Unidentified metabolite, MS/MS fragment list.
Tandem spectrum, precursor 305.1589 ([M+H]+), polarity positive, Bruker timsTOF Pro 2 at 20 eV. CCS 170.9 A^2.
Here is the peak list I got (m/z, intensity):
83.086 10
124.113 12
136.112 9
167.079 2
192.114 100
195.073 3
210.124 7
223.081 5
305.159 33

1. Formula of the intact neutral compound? C13H19F3N4O
2. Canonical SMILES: Cc1c(C(=O)NC(C)C(F)(F)F)nnn1CC1CCCC1
3. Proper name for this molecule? 1-(cyclopentylmethyl)-5-methyl-N-[(2S)-1,1,1-trifluoropropan-2-yl]-1H-1,2,3-triazole-4-carboxamide
